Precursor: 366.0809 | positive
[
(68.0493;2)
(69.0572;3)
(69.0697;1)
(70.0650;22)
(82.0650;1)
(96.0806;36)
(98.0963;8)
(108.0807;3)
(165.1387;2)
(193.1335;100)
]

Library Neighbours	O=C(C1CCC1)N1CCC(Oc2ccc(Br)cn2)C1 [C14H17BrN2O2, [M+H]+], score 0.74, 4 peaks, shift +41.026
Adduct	[M+H]+
Formula	C16H20BrN3O2
Fragments	193.1335 C11H17N2O+; 98.0963 C6H12N+; 96.0806 C6H10N+; 70.0650 C4H8N+
Groups	lactam, tertiary amine, pyridine, pyrrolidine, aryl bromide
Smiles	O=C1C(N2CCC(Oc3ccncc3Br)C2)CCN1C1CC1
Instrument	Orbitrap ID-X
Collision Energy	NCE 15/20/60 merged
